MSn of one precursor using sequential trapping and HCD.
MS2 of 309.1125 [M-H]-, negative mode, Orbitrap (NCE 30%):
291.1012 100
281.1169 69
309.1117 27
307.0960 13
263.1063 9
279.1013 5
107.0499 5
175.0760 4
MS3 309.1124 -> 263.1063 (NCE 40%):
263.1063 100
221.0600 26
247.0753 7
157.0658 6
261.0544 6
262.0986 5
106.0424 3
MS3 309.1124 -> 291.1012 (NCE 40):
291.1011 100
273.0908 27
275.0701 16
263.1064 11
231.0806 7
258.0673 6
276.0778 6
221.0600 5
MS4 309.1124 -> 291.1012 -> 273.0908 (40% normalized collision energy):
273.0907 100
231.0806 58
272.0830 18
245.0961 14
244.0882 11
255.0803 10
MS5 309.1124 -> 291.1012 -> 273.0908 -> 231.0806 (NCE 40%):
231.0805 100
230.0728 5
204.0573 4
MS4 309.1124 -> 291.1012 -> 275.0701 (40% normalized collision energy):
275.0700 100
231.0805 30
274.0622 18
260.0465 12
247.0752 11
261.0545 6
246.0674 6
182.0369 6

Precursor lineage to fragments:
C19H17O4- -(CH2O2)-> C18H15O2-
C19H17O4- -(H2O)-> C19H15O3- -(H2O)-> C19H13O2- -(C2H2O)-> C17H11O-
C19H17O4- -(H2O)-> C19H15O3- -(CH4)-> C18H11O3-
- Assigned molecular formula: C19H18O4
- SMILES: CC1Cc2ccc3c(c2C(O)C1)C(=O)c1cccc(O)c1C3O
